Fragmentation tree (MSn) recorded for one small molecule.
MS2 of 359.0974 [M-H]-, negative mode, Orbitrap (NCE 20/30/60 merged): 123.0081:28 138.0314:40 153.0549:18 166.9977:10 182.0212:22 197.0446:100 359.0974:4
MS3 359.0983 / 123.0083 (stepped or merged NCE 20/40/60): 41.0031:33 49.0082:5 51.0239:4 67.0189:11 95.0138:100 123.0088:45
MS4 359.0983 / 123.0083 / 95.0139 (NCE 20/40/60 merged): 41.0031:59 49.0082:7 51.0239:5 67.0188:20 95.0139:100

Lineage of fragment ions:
C15H19O10-, minus C9H16O7 gives C6H3O3-, minus CO gives C5H3O2-
1. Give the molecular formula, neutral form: C15H20O10
2. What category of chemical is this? Tannins
3. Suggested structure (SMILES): COc1cc(C(=O)O)cc(OC)c1OC1OC(CO)C(O)C(O)C1O
4. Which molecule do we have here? Glucosyringic acid
